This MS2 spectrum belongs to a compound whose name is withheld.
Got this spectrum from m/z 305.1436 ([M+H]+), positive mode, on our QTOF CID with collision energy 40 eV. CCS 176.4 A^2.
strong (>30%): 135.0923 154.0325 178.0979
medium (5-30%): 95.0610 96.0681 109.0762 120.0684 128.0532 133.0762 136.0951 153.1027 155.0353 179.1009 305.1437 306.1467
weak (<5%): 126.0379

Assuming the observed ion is [M+H]+, M is 305.1436 - 1.0073 = 304.1363 Da.
We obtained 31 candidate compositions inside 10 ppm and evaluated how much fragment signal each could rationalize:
C15H20N4OS +1.8 ppm, 93%
C12H21FN4O2S -2.0 ppm, 91%
C13H25N2O2PS -3.7 ppm, 76%
Tied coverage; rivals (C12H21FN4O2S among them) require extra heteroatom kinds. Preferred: C15H20N4OS, +1.8 ppm, RDBE 8.
Sub-formulas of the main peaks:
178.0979 C9H12N3O+, loss of C6H9NS
154.0325 C7H8NOS+, loss of C8H13N3
135.0923 C8H11N2+, loss of C7H10N2OS
133.0762 C8H9N2+, loss of C7H12N2OS
128.0532 C6H10NS+, loss of C9H11N3O
120.0684 C7H8N2+, loss of C8H13N2OS
109.0762 C6H9N2+, loss of C9H12N2OS
96.0681 C5H8N2+, loss of C10H13N2OS
95.0610 C5H7N2+, loss of C10H14N2OS
What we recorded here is N-{2-methyl-5H,6H,7H,8H-imidazo[1,2-a]pyridin-6-yl}-2-(propan-2-yl)-1,3-thiazole-4-carboxamide, with formula C15H20N4OS and SMILES Cc1cn2c(n1)CCC(NC(=O)c1csc(C(C)C)n1)C2.
